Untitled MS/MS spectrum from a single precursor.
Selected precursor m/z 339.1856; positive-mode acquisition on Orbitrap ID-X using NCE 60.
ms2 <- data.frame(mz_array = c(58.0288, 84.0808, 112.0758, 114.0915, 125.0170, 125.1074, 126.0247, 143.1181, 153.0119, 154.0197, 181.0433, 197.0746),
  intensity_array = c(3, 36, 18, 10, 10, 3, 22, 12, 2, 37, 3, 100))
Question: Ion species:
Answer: [M+H]+
Question: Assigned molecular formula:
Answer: C16H26N4O2S
Question: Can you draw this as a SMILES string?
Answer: CNC(=O)C1CCCN(C(=O)Nc2sc(C)nc2CC(C)C)C1
